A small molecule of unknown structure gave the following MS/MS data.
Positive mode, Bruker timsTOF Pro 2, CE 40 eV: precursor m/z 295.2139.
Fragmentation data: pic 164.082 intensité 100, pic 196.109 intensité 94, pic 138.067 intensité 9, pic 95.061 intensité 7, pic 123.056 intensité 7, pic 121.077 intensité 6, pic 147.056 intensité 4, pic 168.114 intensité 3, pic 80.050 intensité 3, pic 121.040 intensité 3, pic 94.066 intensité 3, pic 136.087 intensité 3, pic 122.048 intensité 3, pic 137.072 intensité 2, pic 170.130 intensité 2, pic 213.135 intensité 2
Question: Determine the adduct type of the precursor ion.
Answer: [M+H]+
Question: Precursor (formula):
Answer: C15H27N4O2+
Question: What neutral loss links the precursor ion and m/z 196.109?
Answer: C6H13N
Question: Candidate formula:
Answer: C15H26N4O2
Question: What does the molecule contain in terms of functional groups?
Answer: methoxy, urea, pyrazole
Question: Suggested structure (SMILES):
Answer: COCCn1nc(C)c(NC(=O)NC2CCCCC2)c1C
